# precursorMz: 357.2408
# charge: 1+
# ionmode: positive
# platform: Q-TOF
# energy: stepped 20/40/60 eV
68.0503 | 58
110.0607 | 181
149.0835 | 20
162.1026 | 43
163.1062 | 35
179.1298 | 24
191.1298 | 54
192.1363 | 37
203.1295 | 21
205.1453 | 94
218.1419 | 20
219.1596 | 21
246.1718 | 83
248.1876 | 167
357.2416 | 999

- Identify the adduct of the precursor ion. [M+H]+
- So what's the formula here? C19H28N6O
- Top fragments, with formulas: 248.1876 C13H22N5+, 205.1453 C11H17N4+, 110.0607 C6H8NO+
- Tentative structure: Cc1noc(C)c1CN1CCN(c2ccnc(N3CCCCC3)n2)CC1
